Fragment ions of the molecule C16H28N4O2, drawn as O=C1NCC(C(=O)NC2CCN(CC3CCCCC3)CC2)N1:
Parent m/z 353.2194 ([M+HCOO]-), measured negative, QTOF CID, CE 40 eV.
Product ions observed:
m/e|RA
250.193|0.06
277.179|0.05
278.189|1.00
307.215|0.15
